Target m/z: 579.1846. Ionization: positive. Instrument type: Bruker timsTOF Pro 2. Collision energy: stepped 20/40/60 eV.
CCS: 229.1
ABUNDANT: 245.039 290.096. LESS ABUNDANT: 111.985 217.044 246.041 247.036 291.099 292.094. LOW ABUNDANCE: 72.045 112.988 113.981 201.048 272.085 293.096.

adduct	[2M+H]+
formula	C14H15N3O2S
smiles	Cc1ccc(NC(=O)c2cscn2)cc1C(=O)N(C)C
